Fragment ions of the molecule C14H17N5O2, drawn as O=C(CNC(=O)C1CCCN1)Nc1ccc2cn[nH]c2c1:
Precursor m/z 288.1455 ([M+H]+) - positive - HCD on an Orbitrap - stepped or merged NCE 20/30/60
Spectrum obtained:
70.0649, 100.0; 127.0865, 6.9; 134.0712, 20.0; 155.0816, 10.8; 191.0929, 6.8; 288.1462, 4.4
